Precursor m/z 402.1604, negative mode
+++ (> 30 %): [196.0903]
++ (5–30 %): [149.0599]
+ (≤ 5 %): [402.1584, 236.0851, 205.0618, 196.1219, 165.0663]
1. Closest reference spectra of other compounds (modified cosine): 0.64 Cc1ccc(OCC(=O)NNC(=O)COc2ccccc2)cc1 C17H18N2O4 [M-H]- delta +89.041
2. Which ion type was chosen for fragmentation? [M-H]-
3. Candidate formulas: C19H25N5O3S (-0.3 ppm), C10H27FN9O3PS (-0.6 ppm), C14H32Cl2N5O2P (+1.5 ppm), C13H26N9O2PS (+2.2 ppm), C14H25F4N5O2S (+2.9 ppm); 52 CHNOPSFCl formulas within 5 ppm
4. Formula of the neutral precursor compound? C19H25N5O3S
5. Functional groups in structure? amide; methoxy; thioether; benzene ring
6. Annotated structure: COc1ccc(C(=O)NNC(=O)CSc2nnc(C3CCCCC3)n2C)cc1
7. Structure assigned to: 2-[(5-cyclohexyl-4-methyl-4H-1,2,4-triazol-3-yl)sulfanyl]-N'-(4-methoxybenzoyl)acetohydrazide
8. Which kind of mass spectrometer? Orbitrap ID-X
9. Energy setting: 30% (normalized)
